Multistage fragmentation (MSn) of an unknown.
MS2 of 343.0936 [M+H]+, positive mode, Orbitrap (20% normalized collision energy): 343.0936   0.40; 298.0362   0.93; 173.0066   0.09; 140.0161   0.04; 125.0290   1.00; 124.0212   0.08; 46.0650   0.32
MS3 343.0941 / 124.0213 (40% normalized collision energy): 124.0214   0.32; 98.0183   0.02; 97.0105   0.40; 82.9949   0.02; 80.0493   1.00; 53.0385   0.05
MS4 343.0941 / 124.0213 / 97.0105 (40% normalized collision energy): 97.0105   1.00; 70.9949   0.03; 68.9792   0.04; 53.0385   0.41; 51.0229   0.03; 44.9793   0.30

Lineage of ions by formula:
C15H20FN2O2S2+, minus C9H14FNO2S gives C6H6NS+, minus CHN gives C5H5S+
1. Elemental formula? C15H19FN2O2S2
2. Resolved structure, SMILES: CN(C)C(CNS(=O)(=O)c1ccc(F)c(C)c1)c1ccsc1
